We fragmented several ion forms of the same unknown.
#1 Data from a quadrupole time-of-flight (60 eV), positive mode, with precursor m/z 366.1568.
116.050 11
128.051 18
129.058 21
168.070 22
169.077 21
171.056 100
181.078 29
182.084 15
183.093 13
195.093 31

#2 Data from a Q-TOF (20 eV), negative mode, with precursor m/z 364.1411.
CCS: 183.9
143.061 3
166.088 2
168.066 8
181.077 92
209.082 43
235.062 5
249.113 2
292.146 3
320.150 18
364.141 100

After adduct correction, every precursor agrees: 365.1495 from 366.1568 as [M+H]+, 365.1484 from 364.1411 as [M-H]-.
1. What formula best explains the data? C19H19N5O3
2. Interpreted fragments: from the [M+H]+ precursor, 129.058 C9H7N+; 128.051 C9H6N+
3. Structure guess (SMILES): C(=O)(c1nnn(-c2cccc3ncccc23)c1C)N(C1CC1)C(C)C(=O)O
